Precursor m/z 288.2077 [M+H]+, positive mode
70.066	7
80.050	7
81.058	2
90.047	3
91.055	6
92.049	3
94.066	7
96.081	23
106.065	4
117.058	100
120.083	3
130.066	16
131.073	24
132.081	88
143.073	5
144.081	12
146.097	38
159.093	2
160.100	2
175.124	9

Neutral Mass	287.1998
Candidate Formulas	C14H26FN3O2 (-1.7 ppm), C17H25N3O (+2.3 ppm), C10H22FN9 (+7.7 ppm); 8 CHNOPSFCl formulas within 10 ppm
Formula	C17H25N3O
Smiles	O=C(CN1CCC(c2ccccn2)CC1)N1CCCCC1
Instrument	Bruker timsTOF Pro 2
Collision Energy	60 eV
Ccs	170.5
